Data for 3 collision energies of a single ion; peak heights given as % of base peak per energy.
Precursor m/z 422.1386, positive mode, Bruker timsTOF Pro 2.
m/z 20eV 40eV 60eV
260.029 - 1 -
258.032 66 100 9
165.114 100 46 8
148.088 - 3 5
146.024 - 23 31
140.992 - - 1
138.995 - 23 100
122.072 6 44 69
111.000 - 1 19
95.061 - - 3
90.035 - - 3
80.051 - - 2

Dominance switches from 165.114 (C8H13N4+) to 138.995 (C7H4ClO+) across the collision energy range.
{"adduct": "[M+H]+", "fragments": "258.032 C14H9ClNO2+; 165.114 C8H13N4+; 146.024 C8H4NO2+; 138.995 C7H4ClO+; 122.072 C6H8N3+; 111.000 C6H4Cl+", "formula": "C22H20ClN5O2", "name": "4-chloro-N-{2-[4-(pyrimidin-2-yl)piperazine-1-carbonyl]phenyl}benzamide", "smiles": "O=C(Nc1ccccc1C(=O)N1CCN(c2ncccn2)CC1)c1ccc(Cl)cc1"}
